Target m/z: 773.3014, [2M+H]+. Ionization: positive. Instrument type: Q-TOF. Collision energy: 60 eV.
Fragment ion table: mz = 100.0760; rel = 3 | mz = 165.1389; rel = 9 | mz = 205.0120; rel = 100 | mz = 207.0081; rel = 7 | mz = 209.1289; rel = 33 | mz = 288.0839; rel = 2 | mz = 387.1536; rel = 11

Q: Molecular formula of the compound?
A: C21H23FN2O2S
Q: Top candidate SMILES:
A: O=C(c1ccc(-c2ccc(F)cc2)s1)N1CCC(N2CCCCC2=O)CC1
